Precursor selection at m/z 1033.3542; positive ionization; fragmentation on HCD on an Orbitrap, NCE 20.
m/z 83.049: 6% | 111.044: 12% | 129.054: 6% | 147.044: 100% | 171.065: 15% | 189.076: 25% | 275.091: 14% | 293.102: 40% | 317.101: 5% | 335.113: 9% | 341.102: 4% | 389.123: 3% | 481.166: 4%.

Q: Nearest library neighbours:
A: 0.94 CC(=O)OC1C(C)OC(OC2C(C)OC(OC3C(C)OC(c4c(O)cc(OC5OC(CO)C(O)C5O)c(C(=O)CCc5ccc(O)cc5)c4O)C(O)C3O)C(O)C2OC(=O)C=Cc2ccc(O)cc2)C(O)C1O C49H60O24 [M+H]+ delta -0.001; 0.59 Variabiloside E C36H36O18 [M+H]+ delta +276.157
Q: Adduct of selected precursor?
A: [M+H]+
Q: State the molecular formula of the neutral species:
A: C49H60O24
Q: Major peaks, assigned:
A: 189.076 C8H13O5+, 171.065 C8H11O4+, 147.044 C9H7O2+
Q: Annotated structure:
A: CC(=O)OC1C(OC2C(C)OC(Oc3cc(O)c(C4OCC(O)C(O)C4OC4OC(C)C(O)C(O)C4O)c(O)c3C(=O)CCc3ccc(O)cc3)C(OC(=O)C=Cc3ccc(O)cc3)C2O)OC(C)C(O)C1O
